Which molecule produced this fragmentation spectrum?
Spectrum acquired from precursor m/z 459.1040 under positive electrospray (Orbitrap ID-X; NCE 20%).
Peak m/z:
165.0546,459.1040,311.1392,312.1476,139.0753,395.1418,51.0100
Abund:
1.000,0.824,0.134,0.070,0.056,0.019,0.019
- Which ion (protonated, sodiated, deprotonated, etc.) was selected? [M+H]+
- Give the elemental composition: C22H22N2O5S2
- Deduced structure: COc1ccc(C(=O)Nc2ccc3c(c2)N(S(=O)(=O)c2cccs2)CCC3)c(OC)c1
